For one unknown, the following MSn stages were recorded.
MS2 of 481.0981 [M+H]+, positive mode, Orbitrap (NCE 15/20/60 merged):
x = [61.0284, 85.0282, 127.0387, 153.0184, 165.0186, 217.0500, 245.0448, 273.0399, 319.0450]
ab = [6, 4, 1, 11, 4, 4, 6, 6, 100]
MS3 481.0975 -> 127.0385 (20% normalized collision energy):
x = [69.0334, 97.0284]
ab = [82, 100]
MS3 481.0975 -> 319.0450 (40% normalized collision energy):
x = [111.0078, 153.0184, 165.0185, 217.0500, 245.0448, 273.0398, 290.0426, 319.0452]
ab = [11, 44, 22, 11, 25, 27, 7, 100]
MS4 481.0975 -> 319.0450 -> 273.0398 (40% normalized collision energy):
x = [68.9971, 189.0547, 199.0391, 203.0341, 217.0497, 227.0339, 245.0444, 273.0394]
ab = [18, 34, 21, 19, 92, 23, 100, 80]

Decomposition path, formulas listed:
C21H21O13+ -(C15H14O10)-> C6H7O3+
C21H21O13+ -(C6H10O5)-> C15H11O8+ -(CH2O2)-> C14H9O6+
1. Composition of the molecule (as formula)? C21H20O13
2. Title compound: myricetin-3-O-hexoside
3. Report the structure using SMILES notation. O=c1c(OC2OC(CO)C(O)C(O)C2O)c(-c2cc(O)c(O)c(O)c2)oc2cc(O)cc(O)c12
4. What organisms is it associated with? Betula pubescens, Betula pendula, among others
